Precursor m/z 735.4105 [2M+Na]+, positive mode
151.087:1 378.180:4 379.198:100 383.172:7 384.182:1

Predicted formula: C21H28N2O3. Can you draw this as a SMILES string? CC(C)c1ccc2c(c1)C1(CCO2)CC1C(=O)N1CCCNC(=O)C1C. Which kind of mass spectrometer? Bruker timsTOF Pro 2. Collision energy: 20/40/60 eV combined. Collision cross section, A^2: 283.0.
